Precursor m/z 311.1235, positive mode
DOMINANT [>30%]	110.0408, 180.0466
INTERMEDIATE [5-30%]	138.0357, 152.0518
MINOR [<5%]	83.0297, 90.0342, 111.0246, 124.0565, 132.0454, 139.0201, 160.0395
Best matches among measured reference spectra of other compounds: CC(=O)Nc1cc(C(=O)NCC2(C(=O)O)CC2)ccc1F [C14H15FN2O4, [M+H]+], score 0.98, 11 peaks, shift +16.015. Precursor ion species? [M+H]+. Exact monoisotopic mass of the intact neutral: 310.1151. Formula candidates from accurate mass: C16H23O2PS (+1.9 ppm), C15H19FN2O2S (+3.5 ppm), C15H14N6O2 (-5.2 ppm), C10H22N4O3S2 (+9.3 ppm); 47 CHNOPSFCl formulas within 10 ppm. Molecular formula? C15H19FN2O2S. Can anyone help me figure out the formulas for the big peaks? 180.0466 C9H7FNO2+; 160.0395 C9H6NO2+; 138.0357 C7H5FNO+; 110.0408 C6H5FN+. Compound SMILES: CC(=O)Nc1cc(C(=O)N2CCSC(C)C2C)ccc1F. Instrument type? Bruker timsTOF Pro 2. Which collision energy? 40 eV. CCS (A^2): 170.3.
